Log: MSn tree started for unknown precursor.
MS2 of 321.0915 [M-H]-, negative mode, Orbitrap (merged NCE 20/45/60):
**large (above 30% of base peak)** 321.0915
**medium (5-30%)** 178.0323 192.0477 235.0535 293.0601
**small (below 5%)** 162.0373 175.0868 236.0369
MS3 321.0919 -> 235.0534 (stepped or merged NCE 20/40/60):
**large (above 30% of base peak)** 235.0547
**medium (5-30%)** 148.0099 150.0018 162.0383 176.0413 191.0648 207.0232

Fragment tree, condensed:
C15H17N2O4S- -(C4H6O2)-> C11H11N2O2S-
1. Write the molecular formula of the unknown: C15H18N2O4S
2. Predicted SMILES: CNC(=O)c1c(NC(=O)C2=COCCO2)sc2c1CCCC2
